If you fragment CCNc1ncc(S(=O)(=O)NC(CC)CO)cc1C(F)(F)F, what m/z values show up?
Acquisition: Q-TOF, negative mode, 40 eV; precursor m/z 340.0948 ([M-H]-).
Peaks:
208.0185 100
189.0644 87 C8H8F3N2-
248.0312 86 C8H8F2N3O2S-
131.0611 75
268.0369 59 C8H9F3N3O2S-
144.0564 52
169.0583 47 C8H7F2N2-
171.0737 43 C8H9F2N2-
Collision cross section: 173.2
